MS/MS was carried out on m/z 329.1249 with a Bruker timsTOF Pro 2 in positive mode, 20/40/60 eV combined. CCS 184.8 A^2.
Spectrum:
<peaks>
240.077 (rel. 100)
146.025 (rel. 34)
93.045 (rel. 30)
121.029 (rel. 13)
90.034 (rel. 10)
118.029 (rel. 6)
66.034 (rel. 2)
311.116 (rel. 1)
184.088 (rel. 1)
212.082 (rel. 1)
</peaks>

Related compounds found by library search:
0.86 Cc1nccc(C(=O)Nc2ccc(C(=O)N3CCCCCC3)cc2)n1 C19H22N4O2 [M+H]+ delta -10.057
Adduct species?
[M+H]+
Candidate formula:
C16H16N4O4
Report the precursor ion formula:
C16H17N4O4+
Can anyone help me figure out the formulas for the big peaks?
240.077 C13H10N3O2+, 146.025 C8H4NO2+, 118.029 C7H4NO+, 93.045 C5H5N2+, 90.034 C6H4N+
Compound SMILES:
c1(NC(=O)c2ccnc(C)n2)ccc(C(=O)NCCC(=O)O)cc1
